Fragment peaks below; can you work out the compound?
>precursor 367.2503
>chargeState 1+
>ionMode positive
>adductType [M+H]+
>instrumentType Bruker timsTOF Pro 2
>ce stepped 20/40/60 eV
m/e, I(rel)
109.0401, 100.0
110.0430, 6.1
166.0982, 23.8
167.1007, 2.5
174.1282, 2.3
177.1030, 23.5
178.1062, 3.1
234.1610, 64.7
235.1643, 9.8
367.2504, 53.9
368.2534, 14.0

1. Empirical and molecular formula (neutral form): C22H30N4O
2. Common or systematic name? 1-cyclopentyl-5-methyl-N-[2-(1,2,3,4-tetrahydroisoquinolin-2-yl)propyl]-1H-pyrazole-4-carboxamide
3. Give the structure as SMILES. Cc1c(C(=O)NCC(C)N2CCc3ccccc3C2)cnn1C1CCCC1
